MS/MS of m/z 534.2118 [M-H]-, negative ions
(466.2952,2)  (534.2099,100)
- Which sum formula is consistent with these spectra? C29H28F3N5O2
- Instrument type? Orbitrap ID-X
- Which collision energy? NCE 20
